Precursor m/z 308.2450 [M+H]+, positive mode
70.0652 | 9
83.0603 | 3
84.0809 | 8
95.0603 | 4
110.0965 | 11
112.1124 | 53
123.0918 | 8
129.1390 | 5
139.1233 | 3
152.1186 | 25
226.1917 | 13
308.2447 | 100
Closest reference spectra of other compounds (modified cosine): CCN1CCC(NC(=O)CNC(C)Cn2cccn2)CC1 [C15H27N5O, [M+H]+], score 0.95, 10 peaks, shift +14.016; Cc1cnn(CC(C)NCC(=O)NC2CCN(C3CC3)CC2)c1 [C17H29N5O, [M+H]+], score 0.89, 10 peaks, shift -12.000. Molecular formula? C16H29N5O. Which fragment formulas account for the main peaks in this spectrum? 226.1917 C12H24N3O+; 152.1186 C8H14N3+; 129.1390 C7H17N2+; 123.0918 C7H11N2+; 112.1124 C7H14N+; 110.0965 C7H12N+; 84.0809 C5H10N+; 70.0652 C4H8N+. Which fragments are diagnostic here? 84.0809 = tetrahydropyridinium (piperidine type). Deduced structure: CCN1CCC(NC(=O)CNC(C)Cn2cc(C)cn2)CC1. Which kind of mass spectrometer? Bruker timsTOF Pro 2. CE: stepped 20/40/60 eV. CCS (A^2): 175.7.
